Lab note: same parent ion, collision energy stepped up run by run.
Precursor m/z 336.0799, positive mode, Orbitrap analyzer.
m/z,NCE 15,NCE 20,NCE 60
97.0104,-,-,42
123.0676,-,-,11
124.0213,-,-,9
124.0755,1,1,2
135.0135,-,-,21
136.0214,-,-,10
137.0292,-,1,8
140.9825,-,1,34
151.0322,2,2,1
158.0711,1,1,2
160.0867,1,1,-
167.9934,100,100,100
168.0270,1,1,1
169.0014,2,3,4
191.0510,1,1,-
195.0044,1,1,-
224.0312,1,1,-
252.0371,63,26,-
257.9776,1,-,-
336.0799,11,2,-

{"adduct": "[M+H]+", "fragments": "252.0371 C9H10N5S2+; 167.9934 C7H6NS2+; 136.0214 C7H6NS+; 135.0135 C7H5NS+", "formula": "C11H13N9S2", "smiles": "c1(CSc2nnnn2C)cccc(CSc2nnnn2C)n1"}
